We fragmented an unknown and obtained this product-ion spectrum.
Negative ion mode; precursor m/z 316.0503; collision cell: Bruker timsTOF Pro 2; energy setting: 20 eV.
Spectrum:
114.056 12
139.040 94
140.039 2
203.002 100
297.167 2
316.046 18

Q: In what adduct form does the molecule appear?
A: [M-H]-
Q: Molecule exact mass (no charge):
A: 317.0569
Q: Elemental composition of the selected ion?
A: C12H14NO7S-
Q: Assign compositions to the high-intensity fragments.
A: 203.002 C7H7O5S-, 139.040 C7H7O3-, 114.056 C5H8NO2-
Q: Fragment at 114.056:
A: C5H8NO2-
Q: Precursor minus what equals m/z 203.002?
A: C5H7NO2
Q: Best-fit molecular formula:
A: C12H15NO7S
Q: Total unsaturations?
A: 6
Q: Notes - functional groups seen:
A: carboxylic acid, ester, methoxy, sulfonamide, pyrrolidine, furan
Q: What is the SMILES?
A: COC(=O)c1cc(S(=O)(=O)N2CCCC2C(=O)O)oc1C
